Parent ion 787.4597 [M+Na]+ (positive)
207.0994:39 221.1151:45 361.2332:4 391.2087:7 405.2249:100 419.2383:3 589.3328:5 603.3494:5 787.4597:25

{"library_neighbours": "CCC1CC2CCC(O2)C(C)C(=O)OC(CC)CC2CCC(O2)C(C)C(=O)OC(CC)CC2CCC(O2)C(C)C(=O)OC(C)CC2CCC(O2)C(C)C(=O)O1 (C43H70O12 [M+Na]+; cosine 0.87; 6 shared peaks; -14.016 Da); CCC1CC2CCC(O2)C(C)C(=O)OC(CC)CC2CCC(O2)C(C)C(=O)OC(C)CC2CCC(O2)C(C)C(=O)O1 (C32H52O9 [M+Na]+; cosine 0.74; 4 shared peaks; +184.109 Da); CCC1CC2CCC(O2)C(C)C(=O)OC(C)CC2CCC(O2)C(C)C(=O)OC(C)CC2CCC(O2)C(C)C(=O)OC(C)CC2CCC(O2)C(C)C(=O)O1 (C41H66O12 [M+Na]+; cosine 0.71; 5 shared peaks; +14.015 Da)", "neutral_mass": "764.4711", "formula": "C42H68O12", "np_class": "Polyketides; Polyethers", "name": "Dinactin", "smiles": "CCC1CC2CCC(O2)C(C)C(=O)OC(C)CC2CCC(O2)C(C)C(=O)OC(CC)CC2CCC(O2)C(C)C(=O)OC(C)CC2CCC(O2)C(C)C(=O)O1", "instrument": "Orbitrap ID-X", "collision_energy": "merged NCE 20/45/60"}
